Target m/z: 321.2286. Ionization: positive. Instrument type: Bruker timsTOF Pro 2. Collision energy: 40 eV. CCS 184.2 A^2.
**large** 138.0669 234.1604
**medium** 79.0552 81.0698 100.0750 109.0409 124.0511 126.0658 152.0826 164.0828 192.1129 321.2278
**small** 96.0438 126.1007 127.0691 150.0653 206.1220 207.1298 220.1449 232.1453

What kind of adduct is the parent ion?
[M+H]+
Which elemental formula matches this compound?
C17H28N4O2
Fragmentation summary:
234.1604 C13H20N3O+; 152.0826 C7H10N3O+; 138.0669 C6H8N3O+
Which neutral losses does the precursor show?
C4H9NO (morpholine) to 234.1604
Functional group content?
methoxy; tertiary amine; piperidine; morpholine; pyrimidine
2D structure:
COc1ccnc(N2CCC(CCCN3CCOCC3)CC2)n1
Library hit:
4-{3-[1-(4-methoxypyrimidin-2-yl)piperidin-4-yl]propyl}morpholine
